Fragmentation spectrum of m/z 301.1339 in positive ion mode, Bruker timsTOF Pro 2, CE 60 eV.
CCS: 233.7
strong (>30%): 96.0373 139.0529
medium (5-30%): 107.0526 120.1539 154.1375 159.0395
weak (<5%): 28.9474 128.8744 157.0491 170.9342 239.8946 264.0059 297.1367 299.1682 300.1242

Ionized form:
[M+H]+
What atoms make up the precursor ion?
C17H18FN2O2+
Which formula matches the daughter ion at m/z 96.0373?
C6H5F+
What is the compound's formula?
C17H17FN2O2
Calculate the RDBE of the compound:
10
Substructure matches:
lactam, methoxy, aniline nitrogen, benzene ring, aryl fluoride
Assigned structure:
COc1ccc(CN2CCNC(=O)c3ccccc32)cc1F
